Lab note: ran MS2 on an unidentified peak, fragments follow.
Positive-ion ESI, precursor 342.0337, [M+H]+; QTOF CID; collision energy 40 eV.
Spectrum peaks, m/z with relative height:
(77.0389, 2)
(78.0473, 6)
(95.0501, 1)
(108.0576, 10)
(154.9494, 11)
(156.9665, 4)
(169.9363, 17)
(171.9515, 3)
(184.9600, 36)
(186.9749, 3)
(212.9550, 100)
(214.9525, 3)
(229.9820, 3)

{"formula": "C14H16BrNO4", "smiles": "C1(C(C)(NC(=O)c2cc(OC)ccc2Br)C(=O)O)CC1"}
